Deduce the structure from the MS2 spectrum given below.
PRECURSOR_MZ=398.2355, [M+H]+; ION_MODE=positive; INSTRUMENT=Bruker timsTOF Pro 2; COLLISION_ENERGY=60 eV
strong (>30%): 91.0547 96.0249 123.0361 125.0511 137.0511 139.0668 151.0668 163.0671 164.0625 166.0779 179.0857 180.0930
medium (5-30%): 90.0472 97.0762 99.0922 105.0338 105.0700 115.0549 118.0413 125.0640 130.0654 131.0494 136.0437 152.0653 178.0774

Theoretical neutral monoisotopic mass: 397.2278
Annotated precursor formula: C22H29FN5O+
Assign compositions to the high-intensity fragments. 163.0671 C9H8FN2+; 151.0668 C8H8FN2+; 137.0511 C7H6FN2+; 96.0249 C5H3FN+; 91.0547 C7H7+
m/z 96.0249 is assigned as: C5H3FN+
The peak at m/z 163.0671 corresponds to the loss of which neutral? C13H21N3O
Do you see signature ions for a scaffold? 91.0547 = benzyl/tropylium
Neutral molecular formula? C22H28FN5O
Rings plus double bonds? 11
Structural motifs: amide; tertiary amine; aniline nitrogen; benzene ring; pyridine; piperazine; aryl fluoride
Structure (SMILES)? CN1CCN(Cc2ccc(C(=O)N3CCN(c4ccc(F)cn4)CC3)cc2)CC1
